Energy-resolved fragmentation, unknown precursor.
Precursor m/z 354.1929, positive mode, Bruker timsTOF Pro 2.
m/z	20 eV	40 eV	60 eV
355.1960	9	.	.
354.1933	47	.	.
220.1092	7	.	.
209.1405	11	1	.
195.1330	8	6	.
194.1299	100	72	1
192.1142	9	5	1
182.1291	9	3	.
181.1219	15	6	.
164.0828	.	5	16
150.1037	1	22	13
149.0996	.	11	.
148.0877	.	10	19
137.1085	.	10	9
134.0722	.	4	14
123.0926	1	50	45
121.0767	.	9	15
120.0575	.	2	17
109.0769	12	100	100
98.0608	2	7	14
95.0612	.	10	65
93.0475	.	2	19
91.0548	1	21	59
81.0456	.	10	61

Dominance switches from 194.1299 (C10H16N3O+) to 109.0769 (C6H9N2+) across the collision energy range.
Question: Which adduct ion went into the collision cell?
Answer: [M+H]+
Question: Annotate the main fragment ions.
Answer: 194.1299 C10H16N3O+; 164.0828 C8H10N3O+; 150.1037 C8H12N3+; 148.0877 C8H10N3+; 134.0722 C7H8N3+; 123.0926 C7H11N2+; 121.0767 C7H9N2+; 120.0575 C6H6N3+
Question: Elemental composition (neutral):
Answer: C19H23N5O2
Question: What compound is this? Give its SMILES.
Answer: CCn1cc(C2CN(Cc3nc(Cc4ccccc4)no3)CCO2)cn1
